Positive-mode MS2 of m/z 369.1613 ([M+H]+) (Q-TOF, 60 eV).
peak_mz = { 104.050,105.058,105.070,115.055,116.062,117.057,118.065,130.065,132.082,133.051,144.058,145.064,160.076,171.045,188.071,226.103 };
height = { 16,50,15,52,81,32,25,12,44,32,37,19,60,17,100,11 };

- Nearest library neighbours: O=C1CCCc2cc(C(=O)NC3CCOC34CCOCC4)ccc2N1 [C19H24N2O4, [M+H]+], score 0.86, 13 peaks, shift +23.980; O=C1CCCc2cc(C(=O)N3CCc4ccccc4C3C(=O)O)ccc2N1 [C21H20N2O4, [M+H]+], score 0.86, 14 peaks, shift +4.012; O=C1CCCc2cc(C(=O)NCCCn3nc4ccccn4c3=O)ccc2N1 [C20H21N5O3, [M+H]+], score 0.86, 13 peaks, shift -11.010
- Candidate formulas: C21H21FN2O3 (+1.1 ppm), C18H22F2N2O4 (-2.0 ppm), C15H30Cl2N4S (-7.6 ppm); 85 CHNOPSFCl formulas within 10 ppm
- Best-fit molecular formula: C21H21FN2O3
- Interpreted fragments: 188.071 C11H10NO2+; 133.051 C8H7NO+; 116.062 C9H8+; 115.055 C9H7+; 105.058 C7H7N+
- Structural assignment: O=C1CCCc2cc(C(=O)N3CCOC(c4ccc(F)cc4)C3)ccc2N1
